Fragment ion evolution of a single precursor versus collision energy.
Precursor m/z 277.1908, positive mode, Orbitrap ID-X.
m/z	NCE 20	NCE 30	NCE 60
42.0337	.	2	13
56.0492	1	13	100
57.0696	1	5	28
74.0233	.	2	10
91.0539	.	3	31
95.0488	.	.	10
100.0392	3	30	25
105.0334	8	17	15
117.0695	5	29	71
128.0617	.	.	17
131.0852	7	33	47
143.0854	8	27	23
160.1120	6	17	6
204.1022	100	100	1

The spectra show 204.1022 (C12H14NO2+) as the strongest signal at low energy, with 56.0492 (C3H6N+) taking its place at high energy.
ADDUCT: [M+H]+
FORMULA: C16H24N2O2
SMILES: CC(C)(C)OC(=O)N1CCC(N)(c2ccccc2)CC1
